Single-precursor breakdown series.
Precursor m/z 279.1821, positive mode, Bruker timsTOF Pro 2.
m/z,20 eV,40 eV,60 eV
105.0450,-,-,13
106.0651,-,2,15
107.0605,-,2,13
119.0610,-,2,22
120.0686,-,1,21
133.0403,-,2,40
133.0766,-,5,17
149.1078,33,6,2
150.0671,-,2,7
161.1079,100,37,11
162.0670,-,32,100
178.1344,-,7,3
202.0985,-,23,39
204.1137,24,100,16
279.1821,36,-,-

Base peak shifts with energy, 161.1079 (C10H13N2+) first, then 162.0670 (C8H8N3O+) at the top of the ramp.
What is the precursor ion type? [M+H]+
For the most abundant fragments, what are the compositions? 204.1137 C11H14N3O+; 202.0985 C11H12N3O+; 162.0670 C8H8N3O+; 161.1079 C10H13N2+; 149.1078 C9H13N2+; 133.0766 C8H9N2+; 133.0403 C7H5N2O+; 120.0686 C7H8N2+
Molecular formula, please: C14H22N4O2
Annotation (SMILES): CC(CO)NC(=O)NCc1ccc(N2CCCC2)nc1
